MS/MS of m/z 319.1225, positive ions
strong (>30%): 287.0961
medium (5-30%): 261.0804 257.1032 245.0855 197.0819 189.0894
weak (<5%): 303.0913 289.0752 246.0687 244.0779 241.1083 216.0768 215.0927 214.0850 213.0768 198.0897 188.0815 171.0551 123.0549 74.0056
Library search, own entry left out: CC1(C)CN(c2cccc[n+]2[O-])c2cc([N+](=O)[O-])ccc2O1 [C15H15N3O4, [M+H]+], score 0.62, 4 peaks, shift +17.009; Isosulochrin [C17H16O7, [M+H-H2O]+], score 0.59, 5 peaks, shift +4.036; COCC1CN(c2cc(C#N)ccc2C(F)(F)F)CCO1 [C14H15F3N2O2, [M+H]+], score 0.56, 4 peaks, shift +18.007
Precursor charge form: [M+H]+
Formulas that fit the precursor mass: C15H18N4O2S (+0.6 ppm), C23H14N2 (-1.5 ppm), C11H21ClF2N2O4 (-1.8 ppm), C14H20ClFN2O3 (+1.8 ppm); 28 CHNOPSFCl formulas within 5 ppm
MolecularFormula: C15H18N4O2S
SMILES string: COc1ccc(NC(C)=O)cc1Nc1nc(SC)ncc1C
Instrument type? Orbitrap ID-X
Collision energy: NCE 60%
